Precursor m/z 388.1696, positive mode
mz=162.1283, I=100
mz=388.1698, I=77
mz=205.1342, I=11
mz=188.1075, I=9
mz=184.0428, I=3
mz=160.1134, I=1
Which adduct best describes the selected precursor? [M+H]+. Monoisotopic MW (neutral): 387.1617. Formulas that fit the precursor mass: C20H25N3O3S (+1.7 ppm), C11H25N5O10 (+5.6 ppm), C22H23F2NO3 (-5.9 ppm), C21H26NO4P (+6.1 ppm); 94 CHNOPSFCl formulas within 10 ppm. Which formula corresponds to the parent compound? C20H25N3O3S. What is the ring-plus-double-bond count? 10. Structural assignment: CC(NC(=O)N1CCC(c2ccccc2)CC1)c1cccc(S(N)(=O)=O)c1. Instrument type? Bruker timsTOF Pro 2. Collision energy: 20 eV. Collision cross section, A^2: 197.0.
